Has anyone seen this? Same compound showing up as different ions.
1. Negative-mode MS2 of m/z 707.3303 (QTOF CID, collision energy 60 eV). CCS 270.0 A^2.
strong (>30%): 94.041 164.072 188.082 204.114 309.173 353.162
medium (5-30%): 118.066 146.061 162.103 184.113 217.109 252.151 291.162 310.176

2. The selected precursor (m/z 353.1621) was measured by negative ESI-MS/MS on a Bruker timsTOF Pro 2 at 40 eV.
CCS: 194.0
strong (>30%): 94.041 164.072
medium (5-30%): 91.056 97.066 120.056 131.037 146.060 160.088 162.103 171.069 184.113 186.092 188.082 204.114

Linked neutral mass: 354.1688 from 707.3303 as [2M-H]-; 354.1694 from 353.1621 as [M-H]-
{"formula": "C19H22N4O3", "fragments": "from the [M-H]- precursor, 186.092 C12H12NO-; 164.072 C9H10NO2-; 146.060 C9H8NO-; 94.041 C4H4N3-; 91.056 C7H7-", "smiles": "O=C(O)CN(Cc1ccccc1)C(=O)C1CCN(c2cnccn2)CC1"}
